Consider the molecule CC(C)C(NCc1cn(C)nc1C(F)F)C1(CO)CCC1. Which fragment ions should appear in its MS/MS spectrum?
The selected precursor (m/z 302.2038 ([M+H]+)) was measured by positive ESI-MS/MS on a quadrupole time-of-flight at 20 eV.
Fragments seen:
mz,intensity,formula
81.070,8,C6H9+
123.117,12,C9H15+
145.058,100,C6H7F2N2+
162.084,25,C6H10F2N3+
302.205,87,C15H26F2N3O+
